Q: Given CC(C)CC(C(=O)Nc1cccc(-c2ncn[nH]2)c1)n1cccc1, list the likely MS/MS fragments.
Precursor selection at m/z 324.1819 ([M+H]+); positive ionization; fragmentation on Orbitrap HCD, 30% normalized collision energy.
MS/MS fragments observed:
80.049 49
94.065 9
136.112 100
161.082 6
176.107 2
324.182 9
